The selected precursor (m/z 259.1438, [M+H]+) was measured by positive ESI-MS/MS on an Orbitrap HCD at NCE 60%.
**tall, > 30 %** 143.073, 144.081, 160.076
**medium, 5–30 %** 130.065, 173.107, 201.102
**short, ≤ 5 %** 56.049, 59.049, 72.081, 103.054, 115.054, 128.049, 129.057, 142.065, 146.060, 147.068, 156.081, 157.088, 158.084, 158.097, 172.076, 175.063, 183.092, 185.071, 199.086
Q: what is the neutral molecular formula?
C15H18N2O2
Connectivity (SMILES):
Cc1cc(C(=O)N(C)C(C)CO)c2ccccc2n1
